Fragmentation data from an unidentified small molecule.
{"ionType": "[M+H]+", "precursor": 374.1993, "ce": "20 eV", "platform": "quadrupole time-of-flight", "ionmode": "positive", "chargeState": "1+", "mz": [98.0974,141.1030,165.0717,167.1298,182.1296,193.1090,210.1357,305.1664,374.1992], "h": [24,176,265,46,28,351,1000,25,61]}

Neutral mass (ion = [M+H]+): 374.1993 - 1.0073 = 373.1920 Da.
Formula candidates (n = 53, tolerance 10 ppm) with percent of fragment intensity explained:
C21H28ClN3O -0.2 ppm, 100%
C20H28N3O2P +0.3 ppm, 100%
C19H24FN5O2 +1.7 ppm, 100%
C22H23N5O +4.7 ppm, 100%
Equally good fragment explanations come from C19H24FN5O2 and C22H23N5O. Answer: C19H24FN5O2, with +1.7 ppm error and RDBE 10.
Major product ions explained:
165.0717 C10H10FO+, loss of C9H15N5O
141.1030 C7H13N2O+, loss of C12H12FN3O
Annotated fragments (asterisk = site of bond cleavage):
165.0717 *C1CCCOc2c(F)cccc21
141.1030 *CC1CCCN(C(=O)N*)C1
Identified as O=C(NC1CCCOc2c(F)cccc21)N1CCCC(Cn2ccnn2)C1 (molecular formula C19H24FN5O2).
